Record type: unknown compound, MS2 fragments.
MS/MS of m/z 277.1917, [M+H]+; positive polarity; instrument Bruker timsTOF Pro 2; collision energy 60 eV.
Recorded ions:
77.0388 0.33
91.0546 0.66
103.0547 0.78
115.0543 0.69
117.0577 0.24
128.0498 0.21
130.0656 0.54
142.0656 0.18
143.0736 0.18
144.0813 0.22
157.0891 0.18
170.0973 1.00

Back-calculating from [M+H]+, 277.1917 - 1.0073 yields a neutral mass of 276.1844 Da.
10 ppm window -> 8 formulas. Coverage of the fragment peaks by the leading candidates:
C9H24N8S -0.1 ppm, 0%
C16H24N2O2 +2.3 ppm, 73%
C14H29O3P -3.6 ppm, 0%
C15H29ClO2 -4.3 ppm, 0%
C9H21FN8O +7.9 ppm, 38%
The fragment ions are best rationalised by C16H24N2O2 (delta +2.3 ppm, RDBE 6).
Diagnostic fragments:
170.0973 C12H12N+, loss of C4H13NO2
130.0656 C9H8N+, loss of C7H17NO2
117.0577 C8H7N+, loss of C8H18NO2
115.0543 C9H7+, loss of C7H18N2O2
103.0547 C8H7+, loss of C8H18N2O2
91.0546 C7H7+, loss of C9H18N2O2; benzyl/tropylium
77.0388 C6H5+, loss of C10H20N2O2; phenyl
Rough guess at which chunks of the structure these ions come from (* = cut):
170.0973 *C1CCN(CC(*)c2ccccc2)C1
103.0547 *CC(*)c1ccccc1
91.0546 *C(*)c1ccccc1
77.0388 *c1ccccc1
Everything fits CC(C)OC(CN1CCC(C(N)=O)C1)c1ccccc1, a C16H24N2O2 molecule.
